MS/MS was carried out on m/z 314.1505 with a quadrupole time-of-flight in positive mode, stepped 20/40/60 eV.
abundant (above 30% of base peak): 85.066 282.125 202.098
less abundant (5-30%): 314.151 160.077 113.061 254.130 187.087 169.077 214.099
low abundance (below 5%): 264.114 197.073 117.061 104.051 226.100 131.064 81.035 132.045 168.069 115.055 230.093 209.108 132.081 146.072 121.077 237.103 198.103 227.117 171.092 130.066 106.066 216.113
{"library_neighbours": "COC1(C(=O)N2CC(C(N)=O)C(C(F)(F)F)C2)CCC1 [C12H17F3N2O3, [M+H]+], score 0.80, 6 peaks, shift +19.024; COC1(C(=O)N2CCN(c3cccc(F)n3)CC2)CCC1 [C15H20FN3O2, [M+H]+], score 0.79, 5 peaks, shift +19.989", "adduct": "[M+H]+", "neutral_mass": "313.1426", "formula": "C17H19N3O3", "fragments": "282.125 C16H16N3O2+, 254.130 C15H16N3O+, 202.098 C11H12N3O+, 160.077 C10H10NO+, 85.066 C5H9O+", "neutral_losses": "CH4O (methanol) to 282.125", "smiles": "COC1(c2nc(-c3cccc(N4CCCC4=O)c3)no2)CCC1"}
